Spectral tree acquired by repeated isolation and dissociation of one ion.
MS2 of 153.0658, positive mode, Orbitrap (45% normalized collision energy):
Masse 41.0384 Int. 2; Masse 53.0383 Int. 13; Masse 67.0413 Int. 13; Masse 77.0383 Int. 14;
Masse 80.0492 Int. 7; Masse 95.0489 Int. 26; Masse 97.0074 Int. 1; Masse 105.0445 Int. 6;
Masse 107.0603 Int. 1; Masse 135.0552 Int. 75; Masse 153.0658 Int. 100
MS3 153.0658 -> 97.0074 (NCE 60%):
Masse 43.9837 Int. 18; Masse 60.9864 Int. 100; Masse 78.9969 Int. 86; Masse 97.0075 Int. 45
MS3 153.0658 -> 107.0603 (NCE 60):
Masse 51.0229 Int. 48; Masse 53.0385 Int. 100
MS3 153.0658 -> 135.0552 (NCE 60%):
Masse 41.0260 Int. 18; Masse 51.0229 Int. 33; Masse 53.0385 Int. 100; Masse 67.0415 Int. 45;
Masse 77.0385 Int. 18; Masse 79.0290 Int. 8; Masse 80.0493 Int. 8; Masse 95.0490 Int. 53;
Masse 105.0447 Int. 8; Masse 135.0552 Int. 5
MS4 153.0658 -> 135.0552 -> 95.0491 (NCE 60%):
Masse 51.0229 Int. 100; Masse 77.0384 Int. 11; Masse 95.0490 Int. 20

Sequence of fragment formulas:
C7H9N2O2+ -(CH2O2)-> C6H7N2+
C7H9N2O2+ -(H2O)-> C7H7N2O+ -(CN2)-> C6H7O+
ADDUCT	[M+H]+
FORMULA	C7H8N2O2
SMILES	O=C(O)c1n[nH]c2c1CCC2
